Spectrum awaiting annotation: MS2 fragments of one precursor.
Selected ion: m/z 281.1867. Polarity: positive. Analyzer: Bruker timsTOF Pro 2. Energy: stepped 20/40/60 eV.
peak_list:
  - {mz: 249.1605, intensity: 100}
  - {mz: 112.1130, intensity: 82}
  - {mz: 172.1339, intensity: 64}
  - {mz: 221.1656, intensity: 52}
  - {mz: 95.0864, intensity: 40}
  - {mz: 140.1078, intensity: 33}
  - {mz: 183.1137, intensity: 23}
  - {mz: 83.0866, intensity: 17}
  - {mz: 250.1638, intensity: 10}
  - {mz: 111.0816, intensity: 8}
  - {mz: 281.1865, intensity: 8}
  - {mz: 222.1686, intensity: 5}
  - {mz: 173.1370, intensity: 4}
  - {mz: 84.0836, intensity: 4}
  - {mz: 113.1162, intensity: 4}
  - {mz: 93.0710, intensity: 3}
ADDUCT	[M+H]+
FORMULA	C15H24N2O3
SMILES	C1C=CCC1NC(=O)NCC1(C(=O)OC)CCCCC1
